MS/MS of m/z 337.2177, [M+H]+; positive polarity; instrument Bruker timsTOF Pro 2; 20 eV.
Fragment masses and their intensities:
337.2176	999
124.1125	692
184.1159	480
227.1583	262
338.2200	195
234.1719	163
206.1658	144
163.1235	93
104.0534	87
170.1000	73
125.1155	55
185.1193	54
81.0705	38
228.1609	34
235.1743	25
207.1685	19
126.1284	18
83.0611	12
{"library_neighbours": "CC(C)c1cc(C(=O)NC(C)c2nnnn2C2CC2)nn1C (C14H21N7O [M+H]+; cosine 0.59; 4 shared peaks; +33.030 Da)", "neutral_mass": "336.2096", "formula": "C16H28N6S", "smiles": "C1CCCC1(CNC(C)c1nnnn1C1CC1)N1CCSCC1"}
